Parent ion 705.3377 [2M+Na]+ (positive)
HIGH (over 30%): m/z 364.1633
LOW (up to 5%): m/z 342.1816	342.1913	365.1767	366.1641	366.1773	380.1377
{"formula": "C19H23N3O3", "instrument": "Bruker timsTOF Pro 2", "collision_energy": "20 eV", "ccs": "259.0"}
